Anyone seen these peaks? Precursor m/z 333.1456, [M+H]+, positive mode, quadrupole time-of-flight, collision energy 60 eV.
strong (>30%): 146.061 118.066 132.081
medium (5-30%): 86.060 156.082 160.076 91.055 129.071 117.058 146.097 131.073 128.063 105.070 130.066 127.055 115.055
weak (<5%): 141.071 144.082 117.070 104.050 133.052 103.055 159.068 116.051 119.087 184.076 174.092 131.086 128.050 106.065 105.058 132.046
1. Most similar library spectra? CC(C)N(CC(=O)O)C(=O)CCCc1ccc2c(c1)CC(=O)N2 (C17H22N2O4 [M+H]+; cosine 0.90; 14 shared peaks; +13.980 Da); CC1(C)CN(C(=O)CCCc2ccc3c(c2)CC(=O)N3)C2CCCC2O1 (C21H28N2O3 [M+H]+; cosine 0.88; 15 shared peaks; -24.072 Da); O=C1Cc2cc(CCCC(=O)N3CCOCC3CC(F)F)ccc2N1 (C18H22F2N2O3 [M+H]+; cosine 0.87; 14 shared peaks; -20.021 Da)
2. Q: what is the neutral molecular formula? C17H20N2O5
3. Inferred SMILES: O=C1Cc2cc(CCCC(=O)N3CCOCC3C(=O)O)ccc2N1
